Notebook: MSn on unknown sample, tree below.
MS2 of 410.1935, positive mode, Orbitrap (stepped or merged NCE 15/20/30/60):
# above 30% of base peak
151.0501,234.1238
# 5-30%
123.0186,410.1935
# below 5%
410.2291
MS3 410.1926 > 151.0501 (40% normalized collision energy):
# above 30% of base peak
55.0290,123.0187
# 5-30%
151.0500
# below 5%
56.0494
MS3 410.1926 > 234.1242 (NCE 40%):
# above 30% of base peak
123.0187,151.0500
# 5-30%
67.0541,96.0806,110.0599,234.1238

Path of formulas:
C20H24N7O3+ -(C13H17N5O)-> C7H7N2O2+
C20H24N7O3+ -(C8H8N4O)-> C12H16N3O2+
ADDUCT	[M+H]+
FORMULA	C20H23N7O3
SMILES	c1nn2c(c1C(=O)N1CCC(Oc3ncc(-c4cnn(C)c4)cn3)CC1)OCCC2
